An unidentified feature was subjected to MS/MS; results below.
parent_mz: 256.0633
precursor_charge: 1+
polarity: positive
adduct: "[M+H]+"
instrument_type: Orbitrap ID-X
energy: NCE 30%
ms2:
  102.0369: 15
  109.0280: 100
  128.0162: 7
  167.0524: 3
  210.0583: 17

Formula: C11H13NO4S
Groups: carboxylic acid, amide, thioether, furan
Smiles: Cc1ccoc1C(=O)NC1(C(=O)O)CCSC1
Name: 3-(3-Methylfuran-2-carboxamido)tetrahydrothiophene-3-carboxylic acid
